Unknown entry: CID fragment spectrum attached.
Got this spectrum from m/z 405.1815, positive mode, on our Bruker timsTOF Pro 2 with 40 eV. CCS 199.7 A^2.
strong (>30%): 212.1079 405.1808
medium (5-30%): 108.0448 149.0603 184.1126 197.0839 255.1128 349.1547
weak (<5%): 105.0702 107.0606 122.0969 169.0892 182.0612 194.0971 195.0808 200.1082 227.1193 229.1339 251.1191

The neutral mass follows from [M+H]+ as 405.1815 - 1.0073 = 404.1742 Da.
Got 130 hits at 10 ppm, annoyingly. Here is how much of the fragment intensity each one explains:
C17H24N8O2S -0.2 ppm, 92%
C21H25FN2O5 -1.3 ppm, 92%
C24H24N2O4 +1.5 ppm, 100%
C12H24F4N8OS +3.0 ppm, 96%
In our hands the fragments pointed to C24H24N2O4: +1.5 ppm, RDBE 14.
Taking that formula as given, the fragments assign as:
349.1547 C21H21N2O3+, loss of C3H4O
212.1079 C14H14NO+, loss of C10H11NO3
197.0839 C13H11NO+, loss of C11H14NO3
149.0603 C9H9O2+, loss of C15H16N2O2
108.0448 C6H6NO+, loss of C18H19NO3
Structure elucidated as Cc1ccc(C)c(Oc2ccc(CNC(=O)Cc3ccc4c(c3)OCCO4)cn2)c1; its formula is C24H24N2O4.
